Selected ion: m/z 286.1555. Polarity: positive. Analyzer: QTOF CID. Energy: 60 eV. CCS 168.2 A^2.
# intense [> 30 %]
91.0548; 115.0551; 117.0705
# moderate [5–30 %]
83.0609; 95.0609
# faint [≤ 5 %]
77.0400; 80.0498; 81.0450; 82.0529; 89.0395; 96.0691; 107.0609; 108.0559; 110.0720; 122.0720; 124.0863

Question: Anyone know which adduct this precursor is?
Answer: [M+H]+
Question: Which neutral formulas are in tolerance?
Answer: C7H21FN7O2P (+1.4 ppm), C16H19N3O2 (+1.7 ppm), C13H20FN3O3 (-2.3 ppm); 20 CHNOPSFCl formulas within 10 ppm
Question: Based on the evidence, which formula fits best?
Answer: C16H19N3O2
Question: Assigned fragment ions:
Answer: 117.0705 C9H9+; 115.0551 C9H7+; 91.0548 C7H7+
Question: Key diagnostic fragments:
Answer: 91.0548 = benzyl/tropylium; 77.0400 = phenyl
Question: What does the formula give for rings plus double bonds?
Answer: 9
Question: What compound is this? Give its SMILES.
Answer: c1cc(C(CO)NC(=O)C2Cc3ccccc3C2)n(C)n1
Question: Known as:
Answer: N-[2-hydroxy-1-(1-methyl-1H-pyrazol-5-yl)ethyl]-2,3-dihydro-1H-indene-2-carboxamide
